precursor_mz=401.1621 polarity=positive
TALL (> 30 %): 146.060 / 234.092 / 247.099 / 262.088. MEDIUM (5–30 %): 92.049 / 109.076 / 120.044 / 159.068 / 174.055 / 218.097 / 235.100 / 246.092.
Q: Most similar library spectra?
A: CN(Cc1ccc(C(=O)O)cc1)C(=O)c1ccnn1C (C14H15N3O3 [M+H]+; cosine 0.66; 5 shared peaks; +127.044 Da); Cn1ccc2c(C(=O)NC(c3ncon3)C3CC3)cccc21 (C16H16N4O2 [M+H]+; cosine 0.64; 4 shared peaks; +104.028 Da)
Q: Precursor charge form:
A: [M+H]+
Q: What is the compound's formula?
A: C23H20N4O3
Q: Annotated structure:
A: Cc1ccnc(NC(c2ccccc2[N+](=O)[O-])c2ccc3ccc(C)nc3c2O)c1
Q: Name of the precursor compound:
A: BoNT-IN-1
Q: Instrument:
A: Orbitrap ID-X
Q: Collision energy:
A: NCE 60
